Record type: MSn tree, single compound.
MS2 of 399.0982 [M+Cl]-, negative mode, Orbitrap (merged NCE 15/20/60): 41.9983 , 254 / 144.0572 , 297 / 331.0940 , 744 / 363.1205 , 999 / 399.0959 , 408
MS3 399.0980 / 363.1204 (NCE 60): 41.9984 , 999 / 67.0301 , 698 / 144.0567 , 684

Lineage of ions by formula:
C18H16ClN6O3-, minus ClH gives C18H15N6O3-
formula	C18H16N6O3
smiles	O=C(CCc1nc(-c2ccco2)no1)NCc1ccnc(-n2ccnc2)c1
